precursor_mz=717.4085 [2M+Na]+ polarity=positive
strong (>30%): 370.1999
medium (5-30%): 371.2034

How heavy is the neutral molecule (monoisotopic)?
347.2097
Neutral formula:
C20H29NO4
Annotate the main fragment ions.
370.1999 C20H29NNaO4+
MS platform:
Bruker timsTOF Pro 2
Collision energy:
40 eV
Collision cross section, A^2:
290.4
